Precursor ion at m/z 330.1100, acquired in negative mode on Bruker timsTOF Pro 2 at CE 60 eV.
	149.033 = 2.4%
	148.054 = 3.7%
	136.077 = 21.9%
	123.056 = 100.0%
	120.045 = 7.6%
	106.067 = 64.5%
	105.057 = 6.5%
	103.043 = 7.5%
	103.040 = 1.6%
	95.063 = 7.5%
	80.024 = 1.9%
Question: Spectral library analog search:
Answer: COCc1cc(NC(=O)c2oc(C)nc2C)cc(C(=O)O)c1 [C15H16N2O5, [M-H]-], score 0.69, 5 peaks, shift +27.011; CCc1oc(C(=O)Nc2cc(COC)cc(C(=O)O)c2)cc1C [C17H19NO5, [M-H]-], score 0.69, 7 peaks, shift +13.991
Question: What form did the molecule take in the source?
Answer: [M-H]-
Question: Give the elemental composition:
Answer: C16H17N3O5
Question: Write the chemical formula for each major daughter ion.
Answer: 136.077 C8H10NO-; 123.056 C6H7N2O-; 106.067 C7H8N-
Question: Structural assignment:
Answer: COCc1cc(NC(=O)c2c(C)c(C)n[nH]c2=O)cc(C(=O)O)c1
